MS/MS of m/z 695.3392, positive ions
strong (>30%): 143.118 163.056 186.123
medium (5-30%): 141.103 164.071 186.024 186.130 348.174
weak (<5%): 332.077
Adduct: [2M+H]+
Formula: C18H22FN3O3
Precursor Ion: C36H45F2N6O6+
Rdbe: 9
Smiles: CCN1CCCN(C(=O)NC(C)c2cc3cccc(F)c3o2)CC1=O
Instrument: Bruker timsTOF Pro 2
Collision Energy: 40 eV
Ccs: 242.3
